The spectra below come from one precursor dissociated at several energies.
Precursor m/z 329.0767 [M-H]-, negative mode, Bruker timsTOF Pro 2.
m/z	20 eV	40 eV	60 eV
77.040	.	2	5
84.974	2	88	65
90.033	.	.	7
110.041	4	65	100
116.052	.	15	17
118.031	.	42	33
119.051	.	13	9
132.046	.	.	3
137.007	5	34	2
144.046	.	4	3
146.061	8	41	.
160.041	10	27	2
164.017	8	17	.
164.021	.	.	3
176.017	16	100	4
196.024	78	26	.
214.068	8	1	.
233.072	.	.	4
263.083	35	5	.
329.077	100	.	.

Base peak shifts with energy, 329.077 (C17H14FN2O2S-) first, then 110.041 (C6H5FN-) at the top of the ramp.
Which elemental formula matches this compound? C17H15FN2O2S. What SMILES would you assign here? C(=O)(Nc1ccccc1F)C1CSCN1C(=O)c1ccccc1. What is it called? 3-benzoyl-N-(2-fluorophenyl)-1,3-thiazolidine-4-carboxamide.
